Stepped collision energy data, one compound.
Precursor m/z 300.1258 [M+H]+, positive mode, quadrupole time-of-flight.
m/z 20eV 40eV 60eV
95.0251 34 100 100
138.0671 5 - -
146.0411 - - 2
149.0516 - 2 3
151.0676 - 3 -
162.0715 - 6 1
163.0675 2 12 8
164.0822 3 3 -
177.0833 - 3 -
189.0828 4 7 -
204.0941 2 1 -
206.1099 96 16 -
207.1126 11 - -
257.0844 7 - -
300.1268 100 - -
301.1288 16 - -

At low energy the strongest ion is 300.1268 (C15H15FN5O+), but at high energy 95.0251 (C4H3N2O+) outgrows it.
{"fragments": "206.1099 C11H13FN3+, 163.0675 C9H8FN2+, 95.0251 C4H3N2O+", "formula": "C15H14FN5O", "smiles": "N#Cc1c(F)cccc1N1CCN(C(=O)c2cc[nH]n2)CC1"}
